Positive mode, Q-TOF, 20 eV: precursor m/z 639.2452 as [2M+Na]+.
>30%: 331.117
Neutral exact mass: 308.1273
Which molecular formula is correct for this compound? C17H16N4O2
Precursor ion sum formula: C34H32N8NaO4+
